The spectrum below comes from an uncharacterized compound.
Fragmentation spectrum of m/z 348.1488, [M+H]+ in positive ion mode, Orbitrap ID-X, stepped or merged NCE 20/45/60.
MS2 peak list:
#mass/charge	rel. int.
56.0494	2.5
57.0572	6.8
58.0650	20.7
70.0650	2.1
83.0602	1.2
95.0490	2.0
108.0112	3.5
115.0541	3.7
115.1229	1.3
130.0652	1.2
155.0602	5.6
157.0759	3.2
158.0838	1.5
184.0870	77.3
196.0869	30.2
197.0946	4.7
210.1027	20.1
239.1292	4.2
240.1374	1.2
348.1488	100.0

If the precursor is [M+H]+, then M = 348.1488 - 1.0073 = 347.1415 Da.
Mass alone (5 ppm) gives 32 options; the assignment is C16H21N5O2S, error -0.2 ppm, RDBE 9.
Assigned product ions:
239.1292 C14H15N4+, loss of C2H7NO2S
210.1027 C13H12N3+, loss of C3H10N2O2S
197.0946 C12H11N3+, loss of C4H11N2O2S
196.0869 C12H10N3+, loss of C4H12N2O2S
184.0870 C11H10N3+, loss of C5H12N2O2S
155.0602 C10H7N2+, loss of C6H15N3O2S
108.0112 C2H6NO2S+, loss of C14H16N4
58.0650 C3H8N+, loss of C13H14N4O2S
57.0572 C3H7N+, loss of C13H15N4O2S
Substructure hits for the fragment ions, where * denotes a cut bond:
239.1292 *N(C)C1CN(c2ccc(-c3ccccc3)nn2)C1
210.1027 *C1CN(c2ccc(-c3ccccc3)nn2)C1
197.0946 *CN(C*)c1ccc(-c2ccccc2)nn1
196.0869 *CN(C*)c1ccc(-c2ccccc2)nn1
The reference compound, CN(C)S(=O)(=O)N(C)C1CN(c2ccc(-c3ccccc3)nn2)C1, has the formula C16H21N5O2S.
